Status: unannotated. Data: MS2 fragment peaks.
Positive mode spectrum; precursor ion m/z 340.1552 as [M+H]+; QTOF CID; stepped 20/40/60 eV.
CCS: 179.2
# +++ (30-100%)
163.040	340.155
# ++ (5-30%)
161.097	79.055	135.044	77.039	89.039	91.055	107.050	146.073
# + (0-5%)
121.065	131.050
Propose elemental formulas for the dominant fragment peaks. 163.040 C9H7O3+, 161.097 C11H13O+, 135.044 C8H7O2+, 107.050 C7H7O+, 91.055 C7H7+, 89.039 C7H5+, 79.055 C6H7+, 77.039 C6H5+. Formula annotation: C20H21NO4. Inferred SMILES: COc1cccc(C2CCCN2C(=O)c2cccc(CC(=O)O)c2)c1.
